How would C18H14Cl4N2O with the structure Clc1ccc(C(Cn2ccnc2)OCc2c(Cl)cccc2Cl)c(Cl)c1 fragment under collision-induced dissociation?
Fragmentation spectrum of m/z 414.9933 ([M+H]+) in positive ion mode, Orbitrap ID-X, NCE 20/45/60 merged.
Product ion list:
1) 69.044 | 7
2) 122.999 | 4
3) 158.976 | 100
4) 227.014 | 2
5) 414.993 | 15
